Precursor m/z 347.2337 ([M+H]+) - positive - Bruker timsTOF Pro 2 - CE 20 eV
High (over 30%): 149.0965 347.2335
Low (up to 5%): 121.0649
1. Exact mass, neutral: 346.2256
2. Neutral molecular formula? C20H30N2O3
3. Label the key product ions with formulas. 149.0965 C10H13O+
4. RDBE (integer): 7
5. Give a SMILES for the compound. COc1ccccc1C(C)(C)C(=O)N1CCN(C2CCCC2O)CC1
